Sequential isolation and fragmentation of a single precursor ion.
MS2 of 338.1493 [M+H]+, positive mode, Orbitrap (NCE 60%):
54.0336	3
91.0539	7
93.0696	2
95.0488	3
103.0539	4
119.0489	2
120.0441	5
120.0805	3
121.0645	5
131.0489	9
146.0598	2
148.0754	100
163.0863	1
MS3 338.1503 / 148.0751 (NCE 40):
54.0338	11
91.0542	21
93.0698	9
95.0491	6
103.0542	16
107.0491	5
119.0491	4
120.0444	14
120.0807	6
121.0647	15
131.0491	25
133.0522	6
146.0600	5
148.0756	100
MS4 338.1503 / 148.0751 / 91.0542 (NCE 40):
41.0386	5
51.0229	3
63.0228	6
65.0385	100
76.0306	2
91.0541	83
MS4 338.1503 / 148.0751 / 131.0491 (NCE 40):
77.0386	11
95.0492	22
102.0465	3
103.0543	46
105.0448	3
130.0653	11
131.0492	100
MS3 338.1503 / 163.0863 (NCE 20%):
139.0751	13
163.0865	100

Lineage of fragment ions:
C19H20N3O3+, minus C10H10N2O2 gives C9H10NO+, minus C2H3NO gives C7H7+
C19H20N3O3+, minus C10H10N2O2 gives C9H10NO+, minus H3N gives C9H7O+
C19H20N3O3+, minus C10H9NO2 gives C9H11N2O+
Q: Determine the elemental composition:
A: C19H19N3O3
Q: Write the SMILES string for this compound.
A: COc1cc(-c2noc(C3NCCOc4ccccc43)n2)ccc1C
